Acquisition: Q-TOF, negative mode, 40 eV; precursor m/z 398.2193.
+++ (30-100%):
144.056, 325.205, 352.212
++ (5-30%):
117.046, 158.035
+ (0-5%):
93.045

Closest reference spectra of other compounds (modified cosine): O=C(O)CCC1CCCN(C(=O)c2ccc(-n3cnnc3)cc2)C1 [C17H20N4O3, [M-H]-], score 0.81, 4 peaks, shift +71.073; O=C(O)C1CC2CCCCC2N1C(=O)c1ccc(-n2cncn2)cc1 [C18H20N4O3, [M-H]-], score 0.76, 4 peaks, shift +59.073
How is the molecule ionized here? [M+HCOO]-
Candidate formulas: C12H31N7O3S (+0.5 ppm), C20H27N5O (-1.3 ppm), C16H35NO5S (-7.1 ppm); 22 CHNOPSFCl formulas within 10 ppm
What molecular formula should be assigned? C20H27N5O
Give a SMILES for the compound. CN1CCC2(CCC(NC(=O)c3cnn(-c4cccnc4)c3)CC2)CC1
